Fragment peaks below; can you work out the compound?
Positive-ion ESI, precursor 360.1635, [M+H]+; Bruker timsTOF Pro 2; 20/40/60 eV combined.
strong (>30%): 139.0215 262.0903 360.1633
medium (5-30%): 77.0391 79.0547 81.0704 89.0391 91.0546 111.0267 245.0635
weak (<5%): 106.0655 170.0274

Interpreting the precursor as [M+H]+ gives M = 360.1635 - 1.0073, i.e. 359.1562 Da.
10 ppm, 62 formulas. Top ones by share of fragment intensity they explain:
C20H25NO3S +2.0 ppm, 100%
C15H26ClN5OS +4.4 ppm, 100%
C14H26N5O2PS +4.8 ppm, 94%
Parsimony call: C20H25NO3S (+2.0 ppm, RDBE 9) beats C15H26ClN5OS, which covers the fragments equally but needs more heteroatom kinds.
With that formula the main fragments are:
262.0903 C14H16NO2S+, loss of C6H10O
245.0635 C14H13O2S+, loss of C6H13NO
139.0215 C7H7OS+, loss of C13H19NO2
111.0267 C6H7S+, loss of C14H19NO3
91.0546 C7H7+, loss of C13H19NO3S; benzyl/tropylium
89.0391 C7H5+, loss of C13H21NO3S
81.0704 C6H9+, loss of C14H17NO3S
Pieces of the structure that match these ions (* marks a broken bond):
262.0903 *NCc1ccc(S(=O)(=O)c2ccc(C)cc2)cc1
245.0635 *Cc1ccc(S(=O)(=O)c2ccc(C)cc2)cc1
91.0546 *c1ccc(C)cc1
89.0391 *c1ccc(C)cc1
Formula C20H25NO3S - structure Cc1ccc(S(=O)(=O)c2ccc(CNC3CC(O)C3(C)C)cc2)cc1.
